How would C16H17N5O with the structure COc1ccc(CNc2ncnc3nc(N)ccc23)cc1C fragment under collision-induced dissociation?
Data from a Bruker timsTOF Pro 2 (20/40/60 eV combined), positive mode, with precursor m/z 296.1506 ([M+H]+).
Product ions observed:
296.151:23
135.081:100
120.058:5
119.050:3
91.055:15
CCS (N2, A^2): 174.7
